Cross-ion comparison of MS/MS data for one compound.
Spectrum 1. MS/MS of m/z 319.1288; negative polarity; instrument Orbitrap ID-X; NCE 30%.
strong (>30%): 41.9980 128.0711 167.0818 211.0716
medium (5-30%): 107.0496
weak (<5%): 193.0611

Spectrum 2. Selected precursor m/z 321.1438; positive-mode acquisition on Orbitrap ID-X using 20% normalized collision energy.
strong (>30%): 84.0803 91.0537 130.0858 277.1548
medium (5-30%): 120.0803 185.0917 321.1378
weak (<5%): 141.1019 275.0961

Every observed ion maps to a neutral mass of 320.1361 from 319.1288 as [M-H]-, 320.1365 from 321.1438 as [M+H]+.
1. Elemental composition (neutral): C16H20N2O5
2. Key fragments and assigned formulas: from the [M+H]+ precursor, 277.1548 C15H21N2O3+, 130.0858 C6H12NO2+, 120.0803 C8H10N+, 91.0537 C7H7+, 84.0803 C5H10N+
3. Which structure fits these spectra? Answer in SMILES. CC1(C(=O)O)CCCN1C(=O)CNC(=O)OCc1ccccc1
